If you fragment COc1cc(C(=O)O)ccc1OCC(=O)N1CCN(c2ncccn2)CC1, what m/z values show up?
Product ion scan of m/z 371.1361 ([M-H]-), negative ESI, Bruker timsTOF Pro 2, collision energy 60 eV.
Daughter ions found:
MAJOR: 107.0141 [C6H3O2-]
MODERATE: 122.0377	121.0297 [C7H5O2-]	79.0191 [C5H3O-]	93.0347 [C6H5O-]
MINOR: 120.0565 [C6H6N3-]	93.0444 [C5H5N2-]
